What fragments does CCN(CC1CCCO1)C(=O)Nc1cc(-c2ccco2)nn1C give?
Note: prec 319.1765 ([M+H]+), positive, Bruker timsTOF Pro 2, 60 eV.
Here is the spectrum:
ion at 78.0341, 22 [C5H4N+]
ion at 83.0244, 20 [C3H3N2O+]
ion at 83.0496, 24 [C5H7O+]
ion at 92.0502, 80 [C6H6N+]
ion at 94.0295, 14 [C5H4NO+]
ion at 95.0250, 16
ion at 105.0457, 27 [C6H5N2+]
ion at 119.0613, 100 [C7H7N2+]
ion at 121.0407, 77 [C6H5N2O+]
ion at 135.0565, 56 [C7H7N2O+]
ion at 136.0532, 22
ion at 146.0358, 21 [C7H4N3O+]
ion at 160.0509, 17 [C8H6N3O+]
ion at 162.0671, 76 [C8H8N3O+]
ion at 190.0617, 24 [C9H8N3O2+]
Collision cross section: 176.8
